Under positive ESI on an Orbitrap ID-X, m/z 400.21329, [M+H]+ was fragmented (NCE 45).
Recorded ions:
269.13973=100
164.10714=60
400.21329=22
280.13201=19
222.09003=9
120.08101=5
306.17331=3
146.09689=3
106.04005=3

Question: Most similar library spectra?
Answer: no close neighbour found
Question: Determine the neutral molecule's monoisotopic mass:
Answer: 399.2059
Question: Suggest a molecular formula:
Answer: C24H25N5O
Question: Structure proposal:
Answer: Cc1cc(C)cc(Nc2c(-c3ccc(N4CCOCC4)cc3)nc3cnccn23)c1
Question: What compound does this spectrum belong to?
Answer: N-(3,5-DIMETHYLPHENYL)-2-[4-(MORPHOLIN-4-YL)PHENYL]IMIDAZO[1,2-A]PYRAZIN-3-AMINE
